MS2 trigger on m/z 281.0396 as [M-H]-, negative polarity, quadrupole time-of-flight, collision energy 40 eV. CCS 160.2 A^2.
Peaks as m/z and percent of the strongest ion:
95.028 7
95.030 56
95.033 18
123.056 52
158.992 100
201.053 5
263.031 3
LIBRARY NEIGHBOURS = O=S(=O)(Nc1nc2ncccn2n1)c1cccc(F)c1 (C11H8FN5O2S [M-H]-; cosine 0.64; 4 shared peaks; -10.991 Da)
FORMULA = C12H11FN2O3S
FRAGMENTS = 263.031 C12H8FN2O2S-; 158.992 C6H4FO2S-; 123.056 C6H7N2O-; 95.030 C6H4F-
NEUTRAL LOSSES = H2O (water) to 263.031
SMILES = Cn1cccc(NS(=O)(=O)c2ccc(F)cc2)c1=O
